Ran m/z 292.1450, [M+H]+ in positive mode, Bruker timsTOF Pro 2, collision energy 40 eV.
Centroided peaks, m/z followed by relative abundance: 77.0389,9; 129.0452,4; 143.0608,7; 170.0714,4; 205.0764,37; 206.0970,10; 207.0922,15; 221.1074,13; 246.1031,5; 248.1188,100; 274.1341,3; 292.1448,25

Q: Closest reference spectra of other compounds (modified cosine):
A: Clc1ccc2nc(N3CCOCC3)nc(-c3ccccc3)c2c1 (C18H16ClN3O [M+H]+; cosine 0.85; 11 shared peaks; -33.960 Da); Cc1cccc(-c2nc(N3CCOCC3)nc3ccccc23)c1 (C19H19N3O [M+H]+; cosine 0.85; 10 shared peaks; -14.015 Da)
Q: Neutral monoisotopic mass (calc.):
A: 291.1372
Q: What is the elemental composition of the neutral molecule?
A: C18H17N3O
Q: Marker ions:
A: 77.0389 = phenyl
Q: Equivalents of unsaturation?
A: 12
Q: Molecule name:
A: 2-(morpholin-4-yl)-4-phenylquinazoline
Q: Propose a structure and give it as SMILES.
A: c1ccc(-c2nc(N3CCOCC3)nc3ccccc23)cc1
